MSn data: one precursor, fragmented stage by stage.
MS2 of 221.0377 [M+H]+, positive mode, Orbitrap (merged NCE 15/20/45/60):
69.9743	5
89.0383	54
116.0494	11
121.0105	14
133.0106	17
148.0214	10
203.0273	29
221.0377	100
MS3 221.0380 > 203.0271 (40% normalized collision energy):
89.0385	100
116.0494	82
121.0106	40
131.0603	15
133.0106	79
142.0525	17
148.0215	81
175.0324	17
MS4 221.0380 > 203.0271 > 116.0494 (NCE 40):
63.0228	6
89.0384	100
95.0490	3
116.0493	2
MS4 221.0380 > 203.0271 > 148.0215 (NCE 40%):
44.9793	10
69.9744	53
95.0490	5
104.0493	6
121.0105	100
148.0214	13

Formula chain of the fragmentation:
C10H9N2O2S+ -(H2O)-> C10H7N2OS+ -(C2HNO)-> C8H6NS+
1. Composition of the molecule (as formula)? C10H8N2O2S
2. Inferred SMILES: Nc1nc(C(=O)O)c(-c2ccccc2)s1
